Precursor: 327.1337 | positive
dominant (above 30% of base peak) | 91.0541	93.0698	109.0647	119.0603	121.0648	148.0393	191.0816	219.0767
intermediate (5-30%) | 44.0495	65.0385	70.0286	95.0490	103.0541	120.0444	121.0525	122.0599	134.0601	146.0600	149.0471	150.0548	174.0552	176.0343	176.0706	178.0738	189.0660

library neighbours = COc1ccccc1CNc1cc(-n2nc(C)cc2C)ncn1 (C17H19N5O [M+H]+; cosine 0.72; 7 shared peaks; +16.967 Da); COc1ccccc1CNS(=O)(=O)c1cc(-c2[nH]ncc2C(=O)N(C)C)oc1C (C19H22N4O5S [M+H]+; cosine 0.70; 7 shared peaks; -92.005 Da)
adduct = [M+H]+
formula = C18H18N2O4
rdbe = 11
smiles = Cc1cccc(OCC(=O)Nc2ccc3c(c2)C(=O)NCCO3)c1
instrument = Orbitrap ID-X
collision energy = 60% (normalized)
